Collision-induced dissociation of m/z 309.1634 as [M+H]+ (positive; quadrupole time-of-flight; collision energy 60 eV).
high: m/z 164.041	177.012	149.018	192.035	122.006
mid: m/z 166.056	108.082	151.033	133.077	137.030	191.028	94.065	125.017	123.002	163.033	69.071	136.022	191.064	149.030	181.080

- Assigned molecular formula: C16H24N2O2S
- Write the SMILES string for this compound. CCC(C)C(OC)C(=O)Nc1cc(C(C)(C)C)sc1C#N
- Name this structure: N-(5-tert-butyl-2-cyanothiophen-3-yl)-2-methoxy-3-methylpentanamide
